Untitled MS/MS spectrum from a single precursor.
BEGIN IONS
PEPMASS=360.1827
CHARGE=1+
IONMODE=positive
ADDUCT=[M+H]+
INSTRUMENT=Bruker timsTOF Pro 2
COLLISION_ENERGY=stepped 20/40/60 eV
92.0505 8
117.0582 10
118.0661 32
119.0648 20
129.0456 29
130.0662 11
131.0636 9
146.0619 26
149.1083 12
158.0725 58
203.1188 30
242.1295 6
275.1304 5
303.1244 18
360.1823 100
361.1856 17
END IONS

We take [M+H]+, so the intact neutral weighs 360.1827 - 1.0073 = 359.1754 Da.
Got 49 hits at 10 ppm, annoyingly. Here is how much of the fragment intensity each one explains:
C21H21N5O +2.3 ppm, 84%
C19H26N3O2P -2.3 ppm, 79%
C20H26ClN3O -2.8 ppm, 79%
C18H25N5OS -7.1 ppm, 83%
Chosen: C21H21N5O. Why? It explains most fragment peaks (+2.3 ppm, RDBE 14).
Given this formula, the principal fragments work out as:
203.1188 C12H15N2O+, loss of C9H7N3
158.0725 C9H8N3+, loss of C12H14N2O
146.0619 C9H8NO+, loss of C12H14N4
129.0456 C8H5N2+, loss of C13H17N3O
118.0661 C8H8N+, loss of C13H14N4O
Which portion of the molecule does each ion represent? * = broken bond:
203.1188 *C1CC(=O)N(C2CC2)C1c1cccnc1
158.0725 *CNc1cnc2ccccc2n1
129.0456 *c1cnc2ccccc2n1
The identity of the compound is O=C1CC(CNc2cnc3ccccc3n2)C(c2cccnc2)N1C1CC1, formula C21H21N5O.
Isomers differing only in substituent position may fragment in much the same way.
